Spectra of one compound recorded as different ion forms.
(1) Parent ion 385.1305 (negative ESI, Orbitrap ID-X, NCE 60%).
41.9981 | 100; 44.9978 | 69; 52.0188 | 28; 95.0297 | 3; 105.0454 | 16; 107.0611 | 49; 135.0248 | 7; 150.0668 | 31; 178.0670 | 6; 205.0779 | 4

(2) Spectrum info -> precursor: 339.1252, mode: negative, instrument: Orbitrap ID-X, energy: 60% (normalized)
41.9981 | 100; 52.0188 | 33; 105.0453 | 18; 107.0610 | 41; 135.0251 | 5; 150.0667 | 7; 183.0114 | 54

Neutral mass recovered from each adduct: 340.1323 from 385.1305 as [M+HCOO]-; 340.1325 from 339.1252 as [M-H]-.
Formula: C18H17FN4O2
Fragments: from the [M-H]- precursor, 150.0667 C7H8N3O-, 107.0610 C6H7N2-, 105.0453 C6H5N2-, 52.0188 C3H2N-, 41.9981 CNO-
Smiles: c1cc(-c2nc(CCNC(=O)c3n[nH]c4c3CCC4)co2)ccc1F
